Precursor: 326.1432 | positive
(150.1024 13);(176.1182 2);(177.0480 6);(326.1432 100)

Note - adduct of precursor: [M+H]+. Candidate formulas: C17H19N5S (-0.6 ppm), C18H25Cl2N (-1.5 ppm), C12H22F2N3O3P (-2.3 ppm), C12H23NO9 (-4.2 ppm); 20 CHNOPSFCl formulas within 5 ppm. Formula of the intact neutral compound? C17H19N5S. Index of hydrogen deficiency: 11. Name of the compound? 2-[4-(5-ethylpyrimidin-2-yl)piperazin-1-yl]-1,3-benzothiazole. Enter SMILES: CCc1cnc(N2CCN(c3nc4ccccc4s3)CC2)nc1. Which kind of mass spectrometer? Orbitrap ID-X. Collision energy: 20% (normalized).
